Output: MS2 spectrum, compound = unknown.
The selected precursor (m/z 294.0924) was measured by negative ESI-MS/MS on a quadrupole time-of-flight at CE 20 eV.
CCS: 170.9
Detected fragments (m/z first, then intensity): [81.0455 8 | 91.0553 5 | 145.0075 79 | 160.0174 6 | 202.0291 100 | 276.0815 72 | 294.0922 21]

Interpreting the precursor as [M-H]- gives M = 294.0924 + 1.0073, i.e. 295.0997 Da.
Of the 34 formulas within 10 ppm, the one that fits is C13H17N3O3S (+2.1 ppm, RDBE 7).
Product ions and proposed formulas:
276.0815 C13H14N3O2S-, loss of water (H2O)
202.0291 C6H8N3O3S-, loss of toluene (C7H8)
160.0174 C4H6N3O2S-, loss of C9H10O
145.0075 C4H5N2O2S-, loss of C9H11NO
81.0455 C4H5N2-, loss of C9H11NO3S
Product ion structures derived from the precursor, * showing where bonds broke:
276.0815 *C(CNS(=O)(=O)c1cnn(C)c1)Cc1ccccc1
202.0291 *C(O)CNS(=O)(=O)c1cnn(C)c1
160.0174 *NS(=O)(=O)c1cnn(C)c1
145.0075 *S(=O)(=O)c1cnn(C)c1
The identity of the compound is Cn1cc(S(=O)(=O)NCC(O)Cc2ccccc2)cn1, formula C13H17N3O3S.
